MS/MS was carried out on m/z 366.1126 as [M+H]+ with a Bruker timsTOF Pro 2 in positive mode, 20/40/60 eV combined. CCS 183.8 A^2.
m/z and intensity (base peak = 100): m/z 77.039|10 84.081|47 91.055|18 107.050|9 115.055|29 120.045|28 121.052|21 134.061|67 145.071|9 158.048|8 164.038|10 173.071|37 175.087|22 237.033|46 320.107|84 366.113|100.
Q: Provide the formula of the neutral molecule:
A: C16H19N3O5S
Q: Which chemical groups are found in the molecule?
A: carboxylic acid; methoxy; sulfonamide; benzene ring; piperidine; pyrazole
Q: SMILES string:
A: N1(S(=O)(=O)c2cnn(-c3ccccc3OC)c2)CCCCC1C(=O)O
